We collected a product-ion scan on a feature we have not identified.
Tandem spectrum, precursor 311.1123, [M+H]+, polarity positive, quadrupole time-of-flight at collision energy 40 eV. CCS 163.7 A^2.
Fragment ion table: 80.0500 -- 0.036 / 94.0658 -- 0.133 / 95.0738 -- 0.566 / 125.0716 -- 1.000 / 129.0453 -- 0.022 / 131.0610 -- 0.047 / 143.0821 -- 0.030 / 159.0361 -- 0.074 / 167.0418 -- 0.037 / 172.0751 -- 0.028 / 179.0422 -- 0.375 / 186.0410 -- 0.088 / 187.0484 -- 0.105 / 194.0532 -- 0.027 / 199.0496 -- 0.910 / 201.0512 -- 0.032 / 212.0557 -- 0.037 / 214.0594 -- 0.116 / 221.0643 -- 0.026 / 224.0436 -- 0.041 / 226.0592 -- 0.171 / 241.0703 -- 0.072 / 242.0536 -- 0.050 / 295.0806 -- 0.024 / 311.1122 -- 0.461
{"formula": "C14H13F3N4O", "smiles": "FC(F)(F)c1nc2ccccc2n1Cc1noc(C(C)C)n1"}
